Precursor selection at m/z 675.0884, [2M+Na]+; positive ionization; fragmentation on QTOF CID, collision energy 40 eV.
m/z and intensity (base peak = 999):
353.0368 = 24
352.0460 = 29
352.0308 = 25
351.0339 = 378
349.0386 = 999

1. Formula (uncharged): C14H15ClN2O3S
